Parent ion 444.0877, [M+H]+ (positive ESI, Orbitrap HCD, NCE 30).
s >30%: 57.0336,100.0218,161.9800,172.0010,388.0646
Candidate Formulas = C16H16F3N7OS2 (-1.3 ppm), C18H19F6NOS2 (-1.8 ppm), C13H17N9O5S2 (+2.3 ppm), C14H16F3N3O10 (+3.7 ppm), C18H19F2N3O4S2 (+4.3 ppm); 141 CHNOPSFCl formulas within 5 ppm
Formula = C16H16F3N7OS2
Fragments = 57.0336 C3H5O+
Smiles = CCC(=O)N(c1nnc(Sc2nn3c(C(F)(F)F)nnc3c(C)c2C)s1)C1CC1
